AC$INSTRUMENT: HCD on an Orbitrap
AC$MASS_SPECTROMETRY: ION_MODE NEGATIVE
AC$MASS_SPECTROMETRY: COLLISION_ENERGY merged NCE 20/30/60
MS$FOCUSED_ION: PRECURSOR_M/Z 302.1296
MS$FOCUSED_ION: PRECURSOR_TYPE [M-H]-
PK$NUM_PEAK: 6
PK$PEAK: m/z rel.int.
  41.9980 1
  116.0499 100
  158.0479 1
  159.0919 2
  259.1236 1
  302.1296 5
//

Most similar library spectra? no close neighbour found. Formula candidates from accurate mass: C19H17N3O (-0.9 ppm), C11H19ClFN7 (-1.9 ppm), C9H23F2N5S2 (+1.9 ppm), C13H22ClF4N (-2.7 ppm), C14H17F4N3 (+3.4 ppm); 14 CHNOPSFCl formulas within 5 ppm. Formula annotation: C19H17N3O. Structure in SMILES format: O=C(NN=C1CCCc2ccccc21)c1c[nH]c2ccccc12.
